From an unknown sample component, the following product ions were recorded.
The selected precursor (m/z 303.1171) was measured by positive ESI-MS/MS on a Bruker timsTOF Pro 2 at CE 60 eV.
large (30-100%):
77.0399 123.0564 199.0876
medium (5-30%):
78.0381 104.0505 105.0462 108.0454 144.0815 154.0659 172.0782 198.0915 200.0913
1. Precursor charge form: [M+H]+
2. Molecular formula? C16H18N2O2S
3. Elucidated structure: CSC(C)C(=O)NCc1ccc(Oc2ccccc2)nc1
